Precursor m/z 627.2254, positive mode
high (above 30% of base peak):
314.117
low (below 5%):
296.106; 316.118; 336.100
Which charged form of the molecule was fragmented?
[2M+H]+
Molecular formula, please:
C13H19N3O4S
Main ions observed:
314.117 C13H20N3O4S+
Which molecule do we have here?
7-{[1-(propan-2-yl)-1H-pyrazol-4-yl]sulfonyl}-7-azabicyclo[2.2.1]heptane-2-carboxylic acid
Connectivity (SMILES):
CC(C)n1cc(S(=O)(=O)N2C3CCC2C(C(=O)O)C3)cn1
Which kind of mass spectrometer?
Bruker timsTOF Pro 2
Energy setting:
20 eV
CCS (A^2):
240.3
